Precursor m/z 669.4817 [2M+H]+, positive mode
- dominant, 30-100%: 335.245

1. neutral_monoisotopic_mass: 334.2369
2. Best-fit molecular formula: C18H30N4O2
3. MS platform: Bruker timsTOF Pro 2
4. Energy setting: 20 eV
5. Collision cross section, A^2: 273.3
